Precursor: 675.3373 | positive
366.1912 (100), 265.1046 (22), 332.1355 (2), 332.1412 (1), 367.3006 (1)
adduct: [2M+Na]+
neutral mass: 326.1743
formula: C18H22N4O2
instrument: Bruker timsTOF Pro 2
collision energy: 20/40/60 eV combined
ccs: 245.4
